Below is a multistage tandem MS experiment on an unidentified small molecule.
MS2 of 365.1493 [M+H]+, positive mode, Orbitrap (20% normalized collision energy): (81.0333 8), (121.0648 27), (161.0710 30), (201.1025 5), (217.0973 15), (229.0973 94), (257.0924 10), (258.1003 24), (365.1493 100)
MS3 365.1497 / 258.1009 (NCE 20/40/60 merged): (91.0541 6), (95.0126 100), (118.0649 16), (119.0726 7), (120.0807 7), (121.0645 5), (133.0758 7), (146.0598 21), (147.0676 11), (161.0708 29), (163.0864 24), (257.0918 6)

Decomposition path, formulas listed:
C21H21N2O4+, minus C7H7O gives C14H14N2O3+
1. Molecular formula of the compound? C21H20N2O4
2. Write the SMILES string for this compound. Cc1ccc(OCC(=O)Nc2ccc(NC(=O)c3ccco3)c(C)c2)cc1
3. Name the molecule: N-(2-methyl-4-{[(4-methylphenoxy)acetyl]amino}phenyl)-2-furamide
